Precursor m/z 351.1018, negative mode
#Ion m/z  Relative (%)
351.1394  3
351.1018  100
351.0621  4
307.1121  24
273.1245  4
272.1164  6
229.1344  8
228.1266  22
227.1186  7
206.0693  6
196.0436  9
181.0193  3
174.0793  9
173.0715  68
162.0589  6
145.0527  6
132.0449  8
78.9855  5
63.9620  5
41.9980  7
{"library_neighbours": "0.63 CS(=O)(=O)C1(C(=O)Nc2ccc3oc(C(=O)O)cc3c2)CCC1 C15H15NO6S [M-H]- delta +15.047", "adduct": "[M-H]-", "neutral_mass": "352.1093", "candidate_formulas": "C14H22F2N2O2S2 (0.0 ppm), C16H20N2O5S (-0.6 ppm), C13H24ClF3O3S (+1.1 ppm), C11H23F2O8P (-2.2 ppm), C8H19ClF2N6O5 (+4.9 ppm); 53 CHNOPSFCl formulas within 5 ppm", "formula": "C16H20N2O5S", "fragments": "307.1121 C15H19N2O3S-, 229.1344 C14H17N2O-, 228.1266 C14H16N2O-, 227.1186 C14H15N2O-, 196.0436 C9H10NO2S-, 174.0793 C10H10N2O-, 173.0715 C10H9N2O-, 132.0449 C8H6NO-", "smiles": "CS(=O)(=O)N1CCc2cc(C(=O)N3CCCC(C(=O)O)C3)ccc21", "instrument": "Orbitrap ID-X", "collision_energy": "stepped or merged NCE 20/45/60"}
